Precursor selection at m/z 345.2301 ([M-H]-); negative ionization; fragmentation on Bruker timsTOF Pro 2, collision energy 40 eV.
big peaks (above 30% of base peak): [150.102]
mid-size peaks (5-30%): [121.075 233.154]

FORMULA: C19H30N4O2
FRAGMENTS: 233.154 C15H21O2-; 150.102 C8H12N3-; 121.075 C7H9N2-
SMILES: O=C(C1CCOC1CC1CCNCC1)N1CCC(c2ncc[nH]2)CC1
